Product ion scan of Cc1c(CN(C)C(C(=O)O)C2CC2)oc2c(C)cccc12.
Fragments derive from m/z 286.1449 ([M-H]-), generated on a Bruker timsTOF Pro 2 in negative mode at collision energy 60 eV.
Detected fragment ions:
tall (30-100%): 133.066 [C9H9O-]	144.058 [C10H8O-]	159.082 [C11H11O-]
medium (5-30%): 107.050 [C7H7O-]	131.051 [C9H7O-]	143.050 [C10H7O-]	157.066 [C11H9O-]
short (0-5%): 120.060	132.060 [C9H8O-]	156.057 [C11H8O-]	173.095 [C12H13O-]	184.078 [C12H10NO-]
Collision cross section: 176.3
